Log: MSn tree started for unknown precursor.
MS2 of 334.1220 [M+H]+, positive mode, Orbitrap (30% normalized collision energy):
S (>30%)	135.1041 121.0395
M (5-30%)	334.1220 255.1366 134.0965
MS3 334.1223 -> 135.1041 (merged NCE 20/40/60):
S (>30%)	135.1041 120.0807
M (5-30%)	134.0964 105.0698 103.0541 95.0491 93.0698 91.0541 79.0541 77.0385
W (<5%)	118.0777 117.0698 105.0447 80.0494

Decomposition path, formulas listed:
C16H20N3O3S+ -(C7H7N2O3S)-> C9H13N+
- Which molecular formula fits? C16H19N3O3S
- Which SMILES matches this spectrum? Cc1ccc(C)c(N(CC(=O)Nc2cccnc2)S(C)(=O)=O)c1
